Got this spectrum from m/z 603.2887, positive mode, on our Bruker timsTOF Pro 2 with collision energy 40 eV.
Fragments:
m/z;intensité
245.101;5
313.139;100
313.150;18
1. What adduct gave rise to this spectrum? [2M+Na]+
2. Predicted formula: C13H18N6O2
3. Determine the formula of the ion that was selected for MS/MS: C26H36N12NaO4+
4. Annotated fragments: 313.139 C13H18N6NaO2+
